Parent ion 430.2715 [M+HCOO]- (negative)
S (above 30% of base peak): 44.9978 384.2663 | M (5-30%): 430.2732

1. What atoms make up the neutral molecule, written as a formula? C23H35N3O2
2. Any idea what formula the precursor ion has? C24H36N3O4-
3. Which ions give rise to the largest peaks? 384.2663 C23H34N3O2-
4. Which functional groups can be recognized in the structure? amide, piperidine
5. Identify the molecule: N-[2-(CYCLOHEX-1-EN-1-YL)ETHYL]-2-[1-(3,4,5-TRIMETHYL-1H-PYRROLE-2-CARBONYL)PIPERIDIN-4-YL]ACETAMIDE
6. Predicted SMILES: Cc1[nH]c(C(=O)N2CCC(CC(=O)NCCC3=CCCCC3)CC2)c(C)c1C
7. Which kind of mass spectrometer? Orbitrap ID-X
8. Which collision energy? NCE 15%
